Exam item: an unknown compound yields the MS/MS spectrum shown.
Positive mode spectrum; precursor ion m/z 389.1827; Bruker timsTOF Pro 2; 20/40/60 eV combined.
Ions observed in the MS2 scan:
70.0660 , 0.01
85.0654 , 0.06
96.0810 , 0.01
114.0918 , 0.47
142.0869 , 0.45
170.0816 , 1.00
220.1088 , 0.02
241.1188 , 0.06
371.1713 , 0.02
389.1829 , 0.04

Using [M+H]+, the arithmetic 389.1827 - 1.0073 gives 388.1754 Da for M.
Candidate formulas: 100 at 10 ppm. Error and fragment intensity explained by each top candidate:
C12H24N10O3S +0.2 ppm, 100%
C16H25FN4O6 -1.0 ppm, 100%
C19H24N4O5 +1.9 ppm, 100%
C17H29N2O6P -2.3 ppm, 100%
C18H29ClN2O5 -2.8 ppm, 100%
Fragment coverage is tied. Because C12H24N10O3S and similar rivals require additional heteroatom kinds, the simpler C19H24N4O5 is chosen (+1.9 ppm; RDBE 10).
Fragment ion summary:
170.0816 C8H12NO3+, loss of C11H13N3O2
142.0869 C7H12NO2+, loss of C12H13N3O3
114.0918 C6H12NO+, loss of C13H13N3O4
85.0654 C5H9O+, loss of C14H16N4O4
The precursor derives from 2-(3-hydroxy-2-oxoazepan-1-yl)-N-{1-[3-(2-methoxyphenyl)-1,2,4-oxadiazol-5-yl]ethyl}acetamide (C19H24N4O5), SMILES C1CCC(O)C(=O)N(CC(=O)NC(C)c2nc(-c3ccccc3OC)no2)C1.
